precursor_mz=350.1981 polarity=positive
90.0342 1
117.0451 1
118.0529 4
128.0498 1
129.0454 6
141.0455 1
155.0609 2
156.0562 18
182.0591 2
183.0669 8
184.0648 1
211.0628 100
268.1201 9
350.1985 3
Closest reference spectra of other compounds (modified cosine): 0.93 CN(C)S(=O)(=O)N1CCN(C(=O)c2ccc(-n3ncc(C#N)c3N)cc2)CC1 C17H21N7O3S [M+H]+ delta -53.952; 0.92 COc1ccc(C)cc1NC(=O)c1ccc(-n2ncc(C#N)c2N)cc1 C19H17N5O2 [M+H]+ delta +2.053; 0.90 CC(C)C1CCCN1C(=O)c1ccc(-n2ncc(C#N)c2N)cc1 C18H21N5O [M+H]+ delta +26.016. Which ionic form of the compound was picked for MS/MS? [M+H]+. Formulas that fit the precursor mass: C20H23N5O (+1.6 ppm), C12H24F5N5O (+2.1 ppm), C16H28FNO6 (+2.2 ppm), C14H27F4NO4 (+9.2 ppm); 30 CHNOPSFCl formulas within 10 ppm. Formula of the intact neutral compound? C20H23N5O. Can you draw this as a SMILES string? N#Cc1cnn(-c2ccc(C(=O)N(C3CCCCC3)C3CC3)cc2)c1N. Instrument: Bruker timsTOF Pro 2. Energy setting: 20/40/60 eV combined. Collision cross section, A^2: 193.7.
